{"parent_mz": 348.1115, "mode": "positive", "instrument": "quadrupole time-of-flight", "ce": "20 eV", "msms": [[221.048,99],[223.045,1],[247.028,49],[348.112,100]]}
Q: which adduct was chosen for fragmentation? [M+H]+
What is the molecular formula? C17H18ClN3O3
Elemental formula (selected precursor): C17H19ClN3O3+
Fragment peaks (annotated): 247.028 C12H8ClN2O2+, 221.048 C11H10ClN2O+
IHD? 10
Can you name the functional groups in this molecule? alcohol, urea, benzene ring, pyridine, aryl chloride
Give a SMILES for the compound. O=C(Nc1ccnc(Oc2ccccc2Cl)c1)NC1CC(CO)C1
State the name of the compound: 1-[2-(2-chlorophenoxy)pyridin-4-yl]-3-[(1r,3r)-3-(hydroxymethyl)cyclobutyl]urea
